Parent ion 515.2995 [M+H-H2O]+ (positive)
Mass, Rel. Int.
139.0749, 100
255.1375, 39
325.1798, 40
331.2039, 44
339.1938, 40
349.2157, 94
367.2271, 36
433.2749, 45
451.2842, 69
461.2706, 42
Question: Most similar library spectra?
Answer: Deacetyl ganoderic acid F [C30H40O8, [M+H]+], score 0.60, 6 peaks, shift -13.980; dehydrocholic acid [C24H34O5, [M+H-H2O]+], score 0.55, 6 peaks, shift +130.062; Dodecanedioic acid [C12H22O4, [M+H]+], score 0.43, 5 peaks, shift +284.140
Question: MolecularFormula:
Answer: C30H44O8
Question: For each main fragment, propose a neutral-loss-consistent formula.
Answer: 451.2842 C29H39O4+, 349.2157 C24H29O2+, 139.0749 C8H11O2+
Question: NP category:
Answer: Terpenoids / Triterpenoids
Question: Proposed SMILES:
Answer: CC(CC(=O)CC(C)C1CC(=O)C2(C)C3=C(C(=O)C(O)C12C)C1(C)CCC(O)C(C)(C)C1CC3O)C(=O)O
Question: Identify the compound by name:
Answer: Ganoderic Acid G
Question: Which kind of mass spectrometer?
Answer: Orbitrap ID-X
Question: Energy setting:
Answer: 30% (normalized)
